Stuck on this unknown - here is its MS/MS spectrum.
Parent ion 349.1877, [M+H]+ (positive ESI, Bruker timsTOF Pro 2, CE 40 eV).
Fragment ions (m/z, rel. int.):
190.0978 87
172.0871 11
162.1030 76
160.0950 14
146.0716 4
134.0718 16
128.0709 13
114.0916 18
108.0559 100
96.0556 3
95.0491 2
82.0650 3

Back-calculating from [M+H]+, 349.1877 - 1.0073 yields a neutral mass of 348.1804 Da.
Accurate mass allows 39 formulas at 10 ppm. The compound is C17H24N4O4 (+1.9 ppm, 8 rings plus double bonds).
Subformula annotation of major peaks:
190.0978 C10H12N3O+, loss of C7H13NO3
172.0871 C10H10N3+, loss of C7H15NO4
162.1030 C9H12N3+, loss of C8H13NO4
160.0950 C7H14NO3+, loss of C10H11N3O
146.0716 C8H8N3+, loss of C9H17NO4
134.0718 C7H8N3+, loss of C10H17NO4
128.0709 C6H10NO2+, loss of C11H15N3O2
114.0916 C6H12NO+, loss of C11H13N3O3
108.0559 C5H6N3+, loss of C12H19NO4
Give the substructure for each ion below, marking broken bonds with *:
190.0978 *C(=O)C1CCN(c2cnccn2)CC1
162.1030 *C1CCN(c2cnccn2)CC1
160.0950 *N1CCCC1(COC)C(=O)O
146.0716 *CCN(CC*)c1cnccn1
Confirmed: c1cncc(N2CCC(C(=O)N3CCCC3(COC)C(=O)O)CC2)n1 (C17H24N4O4).
